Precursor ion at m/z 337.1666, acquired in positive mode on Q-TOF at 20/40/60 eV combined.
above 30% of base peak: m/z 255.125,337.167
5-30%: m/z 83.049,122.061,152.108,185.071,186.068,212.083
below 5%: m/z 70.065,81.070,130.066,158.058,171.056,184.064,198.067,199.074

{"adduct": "[M+H]+", "candidate_formulas": "C19H20N4O2 (+2.1 ppm), C8H23ClF2N8O2 (-2.2 ppm), C17H30Cl2O2 (-8.8 ppm), C9H24N10S2 (-10.0 ppm); 44 CHNOPSFCl formulas within 10 ppm", "formula": "C19H20N4O2", "fragments": "255.125 C14H15N4O+, 212.083 C12H10N3O+, 152.108 C9H14NO+", "smiles": "c1(N2CCN(C(=O)C3CC3C)CC2)ncnc2c1oc1ccccc12"}
